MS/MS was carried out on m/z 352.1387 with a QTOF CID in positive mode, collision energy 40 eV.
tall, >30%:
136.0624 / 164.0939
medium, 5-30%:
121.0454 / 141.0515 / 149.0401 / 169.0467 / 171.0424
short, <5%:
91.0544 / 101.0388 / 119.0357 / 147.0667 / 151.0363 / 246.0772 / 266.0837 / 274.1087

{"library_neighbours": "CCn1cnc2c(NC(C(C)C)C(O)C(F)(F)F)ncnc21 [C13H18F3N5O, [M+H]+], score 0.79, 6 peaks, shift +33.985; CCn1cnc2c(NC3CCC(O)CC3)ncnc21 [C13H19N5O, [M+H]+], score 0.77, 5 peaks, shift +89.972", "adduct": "[M+H]+", "candidate_formulas": "C18H20ClF2N3 (+0.1 ppm), C17H21NO7 (-1.1 ppm), C13H26ClN5S2 (-1.1 ppm), C16H16F3N5O (+2.1 ppm), C16H24F3NS2 (+3.4 ppm); 64 CHNOPSFCl formulas within 10 ppm", "formula": "C16H16F3N5O", "fragments": "171.0424 C9H6F3+, 169.0467 C9H7F2O+, 149.0401 C9H6FO+, 141.0515 C8H7F2+, 119.0357 C5H3N4+", "diagnostic_ions": "91.0544 = benzyl/tropylium", "smiles": "CCn1cnc2c(NC(CO)c3cccc(C(F)(F)F)c3)ncnc21"}
